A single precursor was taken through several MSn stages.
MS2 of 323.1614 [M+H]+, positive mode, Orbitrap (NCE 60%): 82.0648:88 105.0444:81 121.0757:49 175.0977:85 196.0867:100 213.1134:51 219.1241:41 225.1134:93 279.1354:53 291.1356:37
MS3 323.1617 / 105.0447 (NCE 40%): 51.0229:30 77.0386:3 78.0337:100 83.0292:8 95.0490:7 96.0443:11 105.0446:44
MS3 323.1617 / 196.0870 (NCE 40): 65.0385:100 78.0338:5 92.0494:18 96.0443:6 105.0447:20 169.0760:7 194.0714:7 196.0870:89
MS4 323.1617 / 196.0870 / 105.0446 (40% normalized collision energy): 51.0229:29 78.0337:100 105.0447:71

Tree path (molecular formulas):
C17H19N6O+, minus C5H9N3O gives C12H10N3+
{"formula": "C17H18N6O", "smiles": "OCCn1cc(Nc2nc(-c3cccnc3)nc3c2CCC3)cn1"}
